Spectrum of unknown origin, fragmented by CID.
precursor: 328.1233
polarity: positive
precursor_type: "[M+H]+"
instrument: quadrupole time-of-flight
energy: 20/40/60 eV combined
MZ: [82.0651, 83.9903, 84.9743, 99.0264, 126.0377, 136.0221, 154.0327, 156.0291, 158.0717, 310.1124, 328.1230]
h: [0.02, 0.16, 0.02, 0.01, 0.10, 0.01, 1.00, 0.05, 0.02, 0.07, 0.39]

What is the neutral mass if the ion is [M+H]+? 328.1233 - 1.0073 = 327.1160 Da.
Accurate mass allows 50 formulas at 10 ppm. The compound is C16H17N5OS (+2.0 ppm, 11 rings plus double bonds).
Reading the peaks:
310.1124 C16H16N5S+, loss of water (H2O)
154.0327 C7H8NOS+, loss of C9H10N4
126.0377 C6H8NS+, loss of C10H10N4O
83.9903 C3H2NS+, loss of C13H16N4O
Which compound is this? N-[3-(1-methyl-1H-1,2,4-triazol-3-yl)phenyl]-2-(propan-2-yl)-1,3-thiazole-4-carboxamide, C16H17N5OS, SMILES CC(C)c1nc(C(=O)Nc2cccc(-c3ncn(C)n3)c2)cs1.
